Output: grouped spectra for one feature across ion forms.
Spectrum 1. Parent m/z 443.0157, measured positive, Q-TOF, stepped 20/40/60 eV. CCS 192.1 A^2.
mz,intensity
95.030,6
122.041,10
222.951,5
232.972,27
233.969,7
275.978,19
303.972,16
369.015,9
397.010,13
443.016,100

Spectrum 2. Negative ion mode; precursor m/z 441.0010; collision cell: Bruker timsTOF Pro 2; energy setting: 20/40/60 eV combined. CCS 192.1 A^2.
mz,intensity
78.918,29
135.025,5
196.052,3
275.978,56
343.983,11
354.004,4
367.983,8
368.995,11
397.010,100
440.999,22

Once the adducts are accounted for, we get 442.0084 from 443.0157 as [M+H]+; 442.0083 from 441.0010 as [M-H]-.
formula	C19H12BrFN4O3
fragments	from the [M+H]+ precursor, 397.010 C18H11BrFN4O+, 369.015 C17H11BrFN4+, 95.030 C6H4F+
smiles	O=C(O)CCc1nc2ccc(Br)cc2c2nc(=O)c(-c3ccc(F)cc3)nn12
